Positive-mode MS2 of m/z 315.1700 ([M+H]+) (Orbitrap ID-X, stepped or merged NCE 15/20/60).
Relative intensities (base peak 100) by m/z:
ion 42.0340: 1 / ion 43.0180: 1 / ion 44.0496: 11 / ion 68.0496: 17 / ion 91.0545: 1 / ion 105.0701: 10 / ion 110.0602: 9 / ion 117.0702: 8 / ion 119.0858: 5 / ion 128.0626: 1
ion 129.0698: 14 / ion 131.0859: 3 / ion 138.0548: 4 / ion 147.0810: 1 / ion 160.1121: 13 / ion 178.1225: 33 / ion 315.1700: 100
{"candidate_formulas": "C18H22N2O3 (-1.0 ppm), C14H26F3O2P (+1.5 ppm), C13H22F4N2O2 (+3.1 ppm); 18 CHNOPSFCl formulas within 5 ppm", "formula": "C18H22N2O3", "fragments": "178.1225 C11H16NO+, 160.1121 C11H14N+, 129.0698 C10H9+, 68.0496 C4H6N+, 44.0496 C2H6N+", "smiles": "Cc1noc(C)c1CC(=O)N(C)CC1Cc2ccccc2CO1"}
